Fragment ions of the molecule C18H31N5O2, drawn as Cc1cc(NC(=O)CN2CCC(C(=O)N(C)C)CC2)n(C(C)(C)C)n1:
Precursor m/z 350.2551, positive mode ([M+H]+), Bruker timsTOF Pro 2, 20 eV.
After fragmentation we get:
294.193 100
350.256 21
249.135 14
169.134 13
